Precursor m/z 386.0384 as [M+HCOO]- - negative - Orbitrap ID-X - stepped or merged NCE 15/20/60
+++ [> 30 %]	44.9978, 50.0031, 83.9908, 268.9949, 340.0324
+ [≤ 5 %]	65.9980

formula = C14H13ClFN3O2S
smiles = CCNC(=O)c1nc(C(=O)NCc2ccc(F)c(Cl)c2)cs1
